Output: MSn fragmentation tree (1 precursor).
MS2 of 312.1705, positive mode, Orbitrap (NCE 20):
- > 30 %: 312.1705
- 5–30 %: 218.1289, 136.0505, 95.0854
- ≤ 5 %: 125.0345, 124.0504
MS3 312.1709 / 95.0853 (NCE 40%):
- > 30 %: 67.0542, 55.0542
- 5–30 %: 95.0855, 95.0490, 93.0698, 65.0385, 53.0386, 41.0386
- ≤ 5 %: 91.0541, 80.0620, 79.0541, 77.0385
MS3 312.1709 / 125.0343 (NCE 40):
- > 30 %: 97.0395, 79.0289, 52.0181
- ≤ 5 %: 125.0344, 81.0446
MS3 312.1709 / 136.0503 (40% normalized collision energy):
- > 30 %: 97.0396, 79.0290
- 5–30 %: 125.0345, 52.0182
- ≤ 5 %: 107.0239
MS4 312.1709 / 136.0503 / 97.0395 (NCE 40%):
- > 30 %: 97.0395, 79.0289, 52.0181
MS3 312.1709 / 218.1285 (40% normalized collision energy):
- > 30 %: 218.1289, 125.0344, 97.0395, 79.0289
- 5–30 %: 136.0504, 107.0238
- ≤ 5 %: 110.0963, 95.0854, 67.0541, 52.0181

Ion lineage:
C18H22N3O2+, minus C11H11N3O2 gives C7H11+
C18H22N3O2+, minus C12H16O gives C6H6N3O+, minus C2HN gives C4H5N2O+
C18H22N3O2+, minus C6H6O gives C12H16N3O+
What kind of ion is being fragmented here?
[M+H]+
Predicted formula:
C18H21N3O2
What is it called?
2-[4-(2-PHENOXYETHYL)PIPERIDINE-1-CARBONYL]PYRAZINE
Can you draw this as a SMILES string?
O=C(c1cnccn1)N1CCC(CCOc2ccccc2)CC1
